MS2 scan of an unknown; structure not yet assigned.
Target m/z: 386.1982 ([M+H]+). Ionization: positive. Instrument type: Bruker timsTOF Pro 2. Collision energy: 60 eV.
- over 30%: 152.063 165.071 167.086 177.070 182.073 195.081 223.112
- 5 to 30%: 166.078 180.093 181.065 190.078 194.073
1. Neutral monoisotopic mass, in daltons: 385.1903
2. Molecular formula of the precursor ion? C23H24N5O+
3. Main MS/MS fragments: 223.112 C16H15O+; 195.081 C14H11O+; 181.065 C13H9O+; 177.070 C14H9+; 167.086 C13H11+; 166.078 C13H10+; 165.071 C13H9+; 152.063 C12H8+
4. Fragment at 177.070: C14H9+
5. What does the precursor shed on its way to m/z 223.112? C7H9N5
6. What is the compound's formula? C23H23N5O
7. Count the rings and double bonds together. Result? 15
8. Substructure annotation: aniline nitrogen, benzene ring, imidazole, pyrimidine
9. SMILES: CCn1cnc2c(NC(c3ccccc3)c3ccc4c(c3)CCCO4)ncnc21
